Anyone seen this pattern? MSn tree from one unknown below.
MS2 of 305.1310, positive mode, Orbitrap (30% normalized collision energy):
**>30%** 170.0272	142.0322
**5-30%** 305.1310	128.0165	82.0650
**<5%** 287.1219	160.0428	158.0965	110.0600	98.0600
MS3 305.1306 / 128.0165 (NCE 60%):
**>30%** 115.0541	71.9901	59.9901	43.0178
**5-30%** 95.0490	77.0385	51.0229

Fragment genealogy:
C16H21N2O2S+, minus C11H15NO gives C5H6NOS+
1. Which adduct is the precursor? [M+H]+
2. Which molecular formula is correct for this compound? C16H20N2O2S
3. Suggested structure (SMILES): C(C)c1cccc(C)c1NC(=O)CSc1nc(C)c(C)o1
